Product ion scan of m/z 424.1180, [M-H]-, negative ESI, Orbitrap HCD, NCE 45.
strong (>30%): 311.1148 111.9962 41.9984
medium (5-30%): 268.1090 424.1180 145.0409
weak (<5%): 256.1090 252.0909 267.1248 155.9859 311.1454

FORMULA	C21H20ClN5O3
SMILES	O=C(NCC1CCCN(C(=O)c2n[nH]c3ccccc3c2=O)C1)c1ccncc1Cl
